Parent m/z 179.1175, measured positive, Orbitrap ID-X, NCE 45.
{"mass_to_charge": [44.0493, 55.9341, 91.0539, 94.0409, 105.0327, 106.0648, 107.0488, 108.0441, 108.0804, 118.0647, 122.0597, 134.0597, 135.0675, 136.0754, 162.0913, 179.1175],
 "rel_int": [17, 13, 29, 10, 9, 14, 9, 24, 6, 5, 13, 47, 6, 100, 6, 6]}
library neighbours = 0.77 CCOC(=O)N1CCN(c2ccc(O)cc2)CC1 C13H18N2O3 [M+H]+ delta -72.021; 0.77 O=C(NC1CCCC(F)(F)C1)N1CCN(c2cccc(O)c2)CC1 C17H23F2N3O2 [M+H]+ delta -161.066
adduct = [M+H]+
formula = C10H14N2O
smiles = Oc1ccc(N2CCNCC2)cc1
name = 1-(4-Hydroxyphenyl)piperazine
